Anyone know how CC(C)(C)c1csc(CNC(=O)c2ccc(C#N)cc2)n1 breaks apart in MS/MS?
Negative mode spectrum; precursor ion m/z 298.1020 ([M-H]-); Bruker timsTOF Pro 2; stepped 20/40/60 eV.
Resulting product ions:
{"peaks": [[102.0357,0.19],[124.0228,0.11],[125.0307,0.29],[140.0543,0.72],[195.0599,0.10],[298.1022,1.00]]}
CCS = 180.1
